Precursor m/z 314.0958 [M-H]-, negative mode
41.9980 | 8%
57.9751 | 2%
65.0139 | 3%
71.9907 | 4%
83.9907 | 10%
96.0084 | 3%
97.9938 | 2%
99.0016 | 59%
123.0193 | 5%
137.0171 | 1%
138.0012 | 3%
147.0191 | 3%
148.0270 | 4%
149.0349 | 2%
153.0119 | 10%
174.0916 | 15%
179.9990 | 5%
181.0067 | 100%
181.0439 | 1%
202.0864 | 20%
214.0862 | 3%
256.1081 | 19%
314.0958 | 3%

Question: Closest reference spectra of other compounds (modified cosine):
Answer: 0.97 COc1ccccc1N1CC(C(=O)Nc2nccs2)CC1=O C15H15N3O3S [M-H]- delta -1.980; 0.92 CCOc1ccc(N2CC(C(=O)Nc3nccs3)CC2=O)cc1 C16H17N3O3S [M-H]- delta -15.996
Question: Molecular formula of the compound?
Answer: C16H17N3O2S
Question: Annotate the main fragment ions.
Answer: 202.0864 C12H12NO2-, 181.0067 C7H5N2O2S-, 174.0916 C11H12NO-, 153.0119 C6H5N2OS-, 99.0016 C3H3N2S-
Question: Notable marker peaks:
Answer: 41.9980 = cyanate
Question: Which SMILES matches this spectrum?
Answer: Cc1cc(C)cc(N2CC(C(=O)Nc3nccs3)CC2=O)c1
Question: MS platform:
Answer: Orbitrap ID-X
Question: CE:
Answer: NCE 45
